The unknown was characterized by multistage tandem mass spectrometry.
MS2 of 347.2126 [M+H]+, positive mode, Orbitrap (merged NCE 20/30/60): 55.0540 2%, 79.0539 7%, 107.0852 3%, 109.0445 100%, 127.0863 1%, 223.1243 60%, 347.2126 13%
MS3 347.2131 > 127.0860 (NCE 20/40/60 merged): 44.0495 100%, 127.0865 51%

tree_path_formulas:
C20H28FN2O2+ -(C14H17FO)-> C6H11N2O+
Question: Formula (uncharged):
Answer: C20H27FN2O2
Question: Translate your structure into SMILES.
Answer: c1cc(CN2CC(CNC(=O)CCC3CCCC3)CC2=O)ccc1F
